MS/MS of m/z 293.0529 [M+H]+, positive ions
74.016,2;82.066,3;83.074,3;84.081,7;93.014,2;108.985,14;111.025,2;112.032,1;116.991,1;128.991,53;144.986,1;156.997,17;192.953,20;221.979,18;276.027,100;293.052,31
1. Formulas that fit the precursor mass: C11H14ClFN2O2S (+2.6 ppm), C10H14FN2O3PS (+3.2 ppm), C6H15Cl2FN6S (+5.6 ppm), C20H5FN2 (+6.7 ppm); 68 CHNOPSFCl formulas within 10 ppm
2. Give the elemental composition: C11H14ClFN2O2S
3. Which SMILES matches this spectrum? c1(S(=O)(=O)N2CCCC2CN)cc(F)ccc1Cl
4. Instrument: Bruker timsTOF Pro 2
5. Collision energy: stepped 20/40/60 eV
6. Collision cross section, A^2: 160.9
